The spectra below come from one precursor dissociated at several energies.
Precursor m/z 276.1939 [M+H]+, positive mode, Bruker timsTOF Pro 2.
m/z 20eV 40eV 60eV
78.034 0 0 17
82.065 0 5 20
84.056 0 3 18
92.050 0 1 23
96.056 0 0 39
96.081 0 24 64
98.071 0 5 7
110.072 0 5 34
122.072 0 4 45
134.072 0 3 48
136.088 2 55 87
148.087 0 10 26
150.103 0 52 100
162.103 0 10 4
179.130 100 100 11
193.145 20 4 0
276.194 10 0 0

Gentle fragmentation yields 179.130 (C9H15N4+) as the main ion, while stronger fragmentation makes 150.103 (C8H12N3+) the main ion.
Suggest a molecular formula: C13H21N7. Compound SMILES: CCn1ncnc1CN1CCCCC1c1n[nH]c(C)n1.
